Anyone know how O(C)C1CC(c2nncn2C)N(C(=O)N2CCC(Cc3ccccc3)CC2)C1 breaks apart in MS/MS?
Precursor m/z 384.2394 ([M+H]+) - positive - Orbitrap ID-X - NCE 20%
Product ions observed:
84.056	23	C3H6N3+
110.071	24	C5H8N3+
178.159	43
202.123	631	C13H16NO+
206.072	34
207.057	24
209.104	999	C9H13N4O2+
285.172	127
301.191	127	C18H25N2O2+
384.239	309	C21H30N5O2+
